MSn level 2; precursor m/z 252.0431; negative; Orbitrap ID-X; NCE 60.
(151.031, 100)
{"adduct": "[M-H]-", "neutral_mass": "253.0506", "formula": "C12H12ClNO3", "fragments": "151.031 C9H8Cl-", "smiles": "CN1C(=O)CC(C(=O)O)C1c1cccc(Cl)c1"}
